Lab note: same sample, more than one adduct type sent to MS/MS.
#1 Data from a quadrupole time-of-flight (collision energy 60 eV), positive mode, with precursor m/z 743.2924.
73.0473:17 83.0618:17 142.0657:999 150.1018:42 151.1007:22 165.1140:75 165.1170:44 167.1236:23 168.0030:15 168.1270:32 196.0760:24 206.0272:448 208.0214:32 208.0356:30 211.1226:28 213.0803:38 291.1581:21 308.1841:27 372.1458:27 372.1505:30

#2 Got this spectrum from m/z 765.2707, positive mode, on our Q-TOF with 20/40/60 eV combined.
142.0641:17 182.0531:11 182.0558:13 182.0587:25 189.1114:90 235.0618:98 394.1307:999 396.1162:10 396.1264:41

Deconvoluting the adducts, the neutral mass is 371.1426 from 743.2924 as [2M+H]+, 371.1407 from 765.2707 as [2M+Na]+.
{"formula": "C18H21N5O2S", "fragments": "from the [2M+Na]+ precursor, 394.1307 C18H21N5NaO2S+, 189.1114 C8H14N4Na+", "smiles": "CCc1nc2n(n1)CCCC2NS(=O)(=O)Cc1cccc2cccnc12"}
